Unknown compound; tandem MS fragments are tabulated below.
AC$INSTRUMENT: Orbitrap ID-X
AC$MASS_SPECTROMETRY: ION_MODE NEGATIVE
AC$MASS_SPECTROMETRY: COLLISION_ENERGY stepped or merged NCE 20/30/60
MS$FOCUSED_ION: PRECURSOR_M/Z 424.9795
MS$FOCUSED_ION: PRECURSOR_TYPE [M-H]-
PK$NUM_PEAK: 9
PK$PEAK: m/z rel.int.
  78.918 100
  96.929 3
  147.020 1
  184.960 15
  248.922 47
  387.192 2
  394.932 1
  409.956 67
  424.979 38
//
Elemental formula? C16H15BrN2O5S
Annotation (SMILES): COc1cc2onc(C)c2cc1NS(=O)(=O)c1cc(Br)ccc1OC
